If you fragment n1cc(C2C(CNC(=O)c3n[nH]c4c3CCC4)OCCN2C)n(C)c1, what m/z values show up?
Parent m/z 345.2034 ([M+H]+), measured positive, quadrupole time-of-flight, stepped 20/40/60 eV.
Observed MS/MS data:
strong (>30%): 112.0764 [C6H10NO+] 125.0717 [C6H9N2O+] 135.0561 [C7H7N2O+] 182.1296 [C9H16N3O+] 345.2037 [C17H25N6O2+]
medium (5-30%): 83.0604 [C4H7N2+] 95.0609 [C5H7N2+] 96.0686 [C5H8N2+] 109.0765 [C6H9N2+] 137.0716 [C7H9N2O+] 154.0982 [C7H12N3O+] 194.1299 [C10H16N3O+] 288.1457 [C14H18N5O2+]
weak (<5%): 84.0447 [C4H6NO+] 96.0447 [C5H6NO+] 123.0926 [C7H11N2+] 249.1349 [C12H17N4O2+] 263.1514 [C13H19N4O2+] 270.1361 [C14H16N5O+] 314.1614 [C16H20N5O2+]
Collision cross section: 182.0
